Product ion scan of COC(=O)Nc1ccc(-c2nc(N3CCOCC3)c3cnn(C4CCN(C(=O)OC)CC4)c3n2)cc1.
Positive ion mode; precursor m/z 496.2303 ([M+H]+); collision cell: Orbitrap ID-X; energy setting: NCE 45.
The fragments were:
m/z 70.0650=54 82.0649=19 110.0599=11 142.0862=100 323.1257=79 355.1518=86 432.1785=19 464.2046=35
